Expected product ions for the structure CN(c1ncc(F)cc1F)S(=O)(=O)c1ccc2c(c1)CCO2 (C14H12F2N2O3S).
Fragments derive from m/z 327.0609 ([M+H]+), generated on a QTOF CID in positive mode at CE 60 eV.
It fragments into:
Tall (> 30 %):
91.0543, 119.0494
Medium (5–30 %):
65.0392, 107.0495, 115.0229, 116.0309, 135.0444, 143.0419
